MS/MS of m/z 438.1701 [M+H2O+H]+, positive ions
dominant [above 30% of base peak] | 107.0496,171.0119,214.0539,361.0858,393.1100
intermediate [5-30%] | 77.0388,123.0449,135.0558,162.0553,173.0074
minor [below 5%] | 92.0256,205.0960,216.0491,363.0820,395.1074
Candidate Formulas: C20H25N3O5S (+1.8 ppm), C16H29F3NO4PS (+3.7 ppm), C14H28Cl2FN5O4 (+4.8 ppm), C14H30FN3O6S2 (-8.9 ppm); 148 CHNOPSFCl formulas within 10 ppm
Formula: C20H25N3O5S
Fragments: 361.0858 C17H17N2O5S+, 214.0539 C9H12NO3S+, 171.0119 C7H7O3S+, 107.0496 C7H7O+, 77.0388 C6H5+
Diagnostic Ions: 77.0388 = phenyl
Name: 2-ethoxy-N-[4-methoxy-3-(piperidine-1-sulfonyl)phenyl]pyridine-3-carboxamide
Smiles: CCOc1ncccc1C(=O)Nc1ccc(OC)c(S(=O)(=O)N2CCCCC2)c1
Instrument: Bruker timsTOF Pro 2
Collision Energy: stepped 20/40/60 eV
Ccs: 207.7
